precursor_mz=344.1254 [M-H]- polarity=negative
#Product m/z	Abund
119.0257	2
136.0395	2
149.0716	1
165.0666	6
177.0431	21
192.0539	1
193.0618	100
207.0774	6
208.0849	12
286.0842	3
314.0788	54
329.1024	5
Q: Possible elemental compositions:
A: C17H19N3O5 (+0.6 ppm), C8H21F2N9S2 (-0.8 ppm), C15H24NO6P (-4.2 ppm); 65 CHNOPSFCl formulas within 10 ppm
Q: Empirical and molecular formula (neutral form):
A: C17H19N3O5
Q: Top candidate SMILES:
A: COc1cc(NC(=O)c2cccnc2O)c(C(=O)N(C)C)cc1OC
Q: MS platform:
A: Bruker timsTOF Pro 2
Q: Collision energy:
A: 40 eV
Q: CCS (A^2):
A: 183.5
